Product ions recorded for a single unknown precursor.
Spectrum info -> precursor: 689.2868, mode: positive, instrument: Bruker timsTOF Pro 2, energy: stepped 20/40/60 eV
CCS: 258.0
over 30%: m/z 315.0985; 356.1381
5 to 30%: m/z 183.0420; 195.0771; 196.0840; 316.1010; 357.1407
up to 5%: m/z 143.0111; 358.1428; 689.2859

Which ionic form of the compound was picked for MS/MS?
[2M+Na]+
Empirical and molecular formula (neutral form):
C20H19N3O2
Deduced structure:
C=CCOc1ccccc1C(=O)Nc1nn(-c2ccccc2)cc1C
